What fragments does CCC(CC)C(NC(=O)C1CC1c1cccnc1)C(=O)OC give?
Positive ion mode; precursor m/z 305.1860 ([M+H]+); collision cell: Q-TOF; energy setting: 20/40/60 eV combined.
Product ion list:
91.0549 11
100.1126 4
117.0581 13
118.0658 54
146.0609 30
245.1660 7
305.1867 100
